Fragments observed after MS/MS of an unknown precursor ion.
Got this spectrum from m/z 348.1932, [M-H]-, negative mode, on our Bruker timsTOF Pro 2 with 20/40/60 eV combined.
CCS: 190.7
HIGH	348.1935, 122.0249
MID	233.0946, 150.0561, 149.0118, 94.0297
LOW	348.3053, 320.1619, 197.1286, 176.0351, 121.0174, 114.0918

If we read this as [M-H]-, the neutral should be 348.1932 + 1.0073 = 349.2005 Da.
Filtering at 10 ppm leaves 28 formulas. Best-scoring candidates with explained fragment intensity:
C18H27N3O4 +0.9 ppm, 92%
C11H27N9O2S -1.0 ppm, 89%
C11H24FN9O3 +5.3 ppm, 89%
Assigned: C18H27N3O4; ppm error +0.9; rings + double bonds 7.
So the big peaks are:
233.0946 C12H13N2O3-, loss of C6H13NO
150.0561 C8H8NO2-, loss of C10H18N2O2
149.0118 C7H3NO3-, loss of C11H23N2O
122.0249 C6H4NO2-, loss of C12H22N2O2
121.0174 C6H3NO2-, loss of C12H23N2O2
94.0297 C5H4NO-, loss of C13H22N2O3
Here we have 2-{[(tert-butylcarbamoyl)methyl](methyl)amino}-N-(2,3-dihydro-1,4-benzodioxin-6-yl)propanamide, C18H27N3O4, whose SMILES is CC(C(=O)Nc1ccc2c(c1)OCCO2)N(C)CC(=O)NC(C)(C)C.
